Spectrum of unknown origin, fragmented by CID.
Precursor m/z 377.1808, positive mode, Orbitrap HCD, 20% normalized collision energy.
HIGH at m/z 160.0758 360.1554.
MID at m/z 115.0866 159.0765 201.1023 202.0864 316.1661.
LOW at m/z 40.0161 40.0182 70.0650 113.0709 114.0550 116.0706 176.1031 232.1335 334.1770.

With [M+H]+ as the ion type, we get M = 377.1808 - 1.0073 = 376.1735.
Neutral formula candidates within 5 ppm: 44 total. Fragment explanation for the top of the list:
C16H26F2N4O2S -2.5 ppm, 85%
C18H24N4O5 -3.0 ppm, 99%
C10H26ClFN8O4 -3.8 ppm, 72%
C17H30FN2O2PS -3.8 ppm, 81%
Assigned: C18H24N4O5; ppm error -3.0; rings + double bonds 9.
MS2 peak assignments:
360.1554 C18H22N3O5+, loss of ammonia (H3N)
316.1661 C17H22N3O3+, loss of CH3NO2
202.0864 C12H12NO2+, loss of C6H13N3O3
201.1023 C12H13N2O+, loss of C6H12N2O4
160.0758 C10H10NO+, loss of C8H15N3O4
159.0765 C6H11N2O3+, loss of C12H14N2O2
115.0866 C5H11N2O+, loss of C13H14N2O4
113.0709 C5H9N2O+, loss of C13H16N2O4
70.0650 C4H8N+, loss of C14H17N3O5
Which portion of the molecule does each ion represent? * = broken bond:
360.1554 *C(=O)NCCCC(NC(=O)CCn1ccc2cccc(OC)c21)C(=O)O
202.0864 *C(=O)CCn1ccc2cccc(OC)c21
160.0758 *Cn1ccc2cccc(OC)c21
159.0765 *C(CCCNC(N)=O)C(=O)O
Classification: Organic acids and derivatives > Carboxylic acids and derivatives > Amino acids, peptides, and analogues
Compound: COc1cccc2ccn(CCC(=O)NC(CCCNC(N)=O)C(=O)O)c12; Formula: C18H24N4O5
